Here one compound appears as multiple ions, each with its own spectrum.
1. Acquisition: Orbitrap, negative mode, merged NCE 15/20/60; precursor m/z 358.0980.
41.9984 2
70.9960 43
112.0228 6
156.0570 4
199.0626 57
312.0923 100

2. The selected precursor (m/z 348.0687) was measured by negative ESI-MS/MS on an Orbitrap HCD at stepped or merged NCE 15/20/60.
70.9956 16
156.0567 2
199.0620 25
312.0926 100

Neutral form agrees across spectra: 313.0998 from 358.0980 as [M+HCOO]-; 313.0993 from 348.0687 as [M+Cl]-.
1. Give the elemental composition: C15H15N5OS
2. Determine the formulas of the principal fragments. from the [M+Cl]- precursor, 312.0926 C15H14N5OS-; 199.0620 C10H7N4O-
3. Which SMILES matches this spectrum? Cc1nc(-c2cccc(NC(=O)c3sc(C)nc3C)c2)n[nH]1
